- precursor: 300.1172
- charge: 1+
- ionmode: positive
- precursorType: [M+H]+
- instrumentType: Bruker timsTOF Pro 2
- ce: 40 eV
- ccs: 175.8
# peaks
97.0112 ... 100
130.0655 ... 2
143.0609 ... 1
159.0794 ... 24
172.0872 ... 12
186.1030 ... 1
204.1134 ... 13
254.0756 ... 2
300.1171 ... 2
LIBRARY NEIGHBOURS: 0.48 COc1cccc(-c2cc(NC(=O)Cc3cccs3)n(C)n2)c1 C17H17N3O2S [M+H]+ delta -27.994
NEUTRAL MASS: 299.1092
CANDIDATE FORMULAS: C16H17N3OS (+2.3 ppm), C11H23FNO3PS (-7.0 ppm), C12H23ClFNO2S (-7.6 ppm); 33 CHNOPSFCl formulas within 10 ppm
FORMULA: C16H17N3OS
RDBE: 10
SMILES: OCCn1nc(-c2ccccc2)cc1NCc1ccsc1
